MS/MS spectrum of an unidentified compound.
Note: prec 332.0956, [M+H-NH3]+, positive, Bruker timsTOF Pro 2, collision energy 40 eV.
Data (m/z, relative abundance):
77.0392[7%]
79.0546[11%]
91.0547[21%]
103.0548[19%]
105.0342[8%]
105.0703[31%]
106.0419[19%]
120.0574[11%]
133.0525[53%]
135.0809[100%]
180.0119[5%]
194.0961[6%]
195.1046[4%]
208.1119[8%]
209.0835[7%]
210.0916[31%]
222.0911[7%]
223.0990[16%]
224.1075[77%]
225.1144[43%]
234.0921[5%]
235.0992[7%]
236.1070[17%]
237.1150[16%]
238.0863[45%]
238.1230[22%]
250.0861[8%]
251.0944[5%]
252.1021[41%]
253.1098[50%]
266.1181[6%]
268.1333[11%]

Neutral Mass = 348.1144
Precursor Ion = C17H18NO4S+
Fragments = 135.0809 C9H11O+; 133.0525 C8H7NO+; 105.0703 C8H9+; 103.0548 C8H7+; 91.0547 C7H7+
Diagnostic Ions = 105.0342 = benzoyl; 77.0392 = phenyl
Formula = C17H20N2O4S
Rdbe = 9
Groups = amide; methoxy; aniline nitrogen; sulfonamide; benzene ring
Smiles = COc1c(C)cc(C)cc1S(=O)(=O)Nc1cccc(C)c1C(N)=O
Name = 2-(2-methoxy-3,5-dimethylbenzenesulfonamido)-6-methylbenzamide
